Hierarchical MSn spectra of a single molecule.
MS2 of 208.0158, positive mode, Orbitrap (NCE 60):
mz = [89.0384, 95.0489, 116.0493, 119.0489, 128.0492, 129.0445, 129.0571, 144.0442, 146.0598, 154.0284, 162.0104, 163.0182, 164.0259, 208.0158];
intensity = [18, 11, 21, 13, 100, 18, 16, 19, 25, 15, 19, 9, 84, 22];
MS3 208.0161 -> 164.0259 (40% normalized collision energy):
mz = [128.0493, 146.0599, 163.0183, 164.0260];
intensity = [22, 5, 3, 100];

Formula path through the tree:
C10H7ClNO2+ -(CO2)-> C9H7ClN+
adduct	[M+H]+
formula	C10H6ClNO2
smiles	c1ccc2c(C(=O)O)ccc(Cl)c2n1
